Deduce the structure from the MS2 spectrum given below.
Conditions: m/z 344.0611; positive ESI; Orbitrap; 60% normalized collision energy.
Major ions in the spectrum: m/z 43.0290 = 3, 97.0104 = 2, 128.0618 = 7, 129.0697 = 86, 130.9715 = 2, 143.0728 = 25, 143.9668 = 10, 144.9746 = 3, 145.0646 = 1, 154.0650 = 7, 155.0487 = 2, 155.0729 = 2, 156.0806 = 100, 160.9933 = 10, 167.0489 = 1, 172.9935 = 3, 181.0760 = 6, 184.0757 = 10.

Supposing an [M+H]+ ion, M works out to 344.0611 - 1.0073 = 343.0538 Da.
Taking C17H14ClN3OS from the 50 candidates at 5 ppm (-2.3 ppm error, RDBE 12).
Working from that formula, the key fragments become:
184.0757 C12H10NO+, loss of C5H5ClN2S
181.0760 C12H9N2+, loss of C5H6ClNOS
160.9933 C5H6ClN2S+, loss of C12H9NO
156.0806 C11H10N+, loss of C6H5ClN2OS
154.0650 C11H8N+, loss of C6H7ClN2OS
143.9668 C5H3ClNS+, loss of C12H12N2O
143.0728 C10H9N+, loss of C7H6ClN2OS
129.0697 C10H9+, loss of C7H6ClN3OS
128.0618 C10H8+, loss of C7H7ClN3OS
Explained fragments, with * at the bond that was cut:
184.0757 *C(=O)CNc1cccc2ccccc12
160.9933 *NN=Cc1ccc(Cl)s1
156.0806 *CNc1cccc2ccccc12
154.0650 *CNc1cccc2ccccc12
Pretty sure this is O=C(CNc1cccc2ccccc12)NN=Cc1ccc(Cl)s1 - formula checks out as C17H14ClN3OS.
